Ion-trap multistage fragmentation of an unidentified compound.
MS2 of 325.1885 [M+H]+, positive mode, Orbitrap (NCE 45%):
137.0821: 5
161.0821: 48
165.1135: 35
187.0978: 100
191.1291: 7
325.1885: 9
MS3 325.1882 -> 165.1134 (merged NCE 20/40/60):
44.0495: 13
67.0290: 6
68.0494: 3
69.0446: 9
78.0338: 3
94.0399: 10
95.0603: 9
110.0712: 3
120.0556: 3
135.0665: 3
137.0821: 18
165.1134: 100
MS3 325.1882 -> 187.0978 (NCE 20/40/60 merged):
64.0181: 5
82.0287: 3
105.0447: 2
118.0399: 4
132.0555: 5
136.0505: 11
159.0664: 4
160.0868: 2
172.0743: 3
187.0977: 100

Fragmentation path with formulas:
C16H21N8+ -(C8H8N4)-> C8H13N4+
C16H21N8+ -(C6H10N4)-> C10H11N4+
FORMULA: C16H20N8
SMILES: CCNc1nccc(N2CCN(c3nccn4nccc34)CC2)n1
